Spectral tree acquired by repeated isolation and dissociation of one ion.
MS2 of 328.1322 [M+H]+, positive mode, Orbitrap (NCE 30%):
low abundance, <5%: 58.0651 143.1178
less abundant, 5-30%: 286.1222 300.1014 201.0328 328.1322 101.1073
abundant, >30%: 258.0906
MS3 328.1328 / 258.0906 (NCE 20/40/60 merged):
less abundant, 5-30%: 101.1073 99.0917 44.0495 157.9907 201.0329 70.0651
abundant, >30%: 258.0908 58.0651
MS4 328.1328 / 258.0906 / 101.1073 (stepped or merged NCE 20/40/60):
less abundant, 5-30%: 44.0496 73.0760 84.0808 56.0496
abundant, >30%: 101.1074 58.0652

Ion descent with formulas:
C14H22N3O4S+, minus C4H6O gives C10H16N3O3S+, minus C5H3NO3S gives C5H13N2+
Formula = C14H21N3O4S
Smiles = CCOc1ccncc1S(=O)(=O)N1CCCN(C(C)=O)CC1
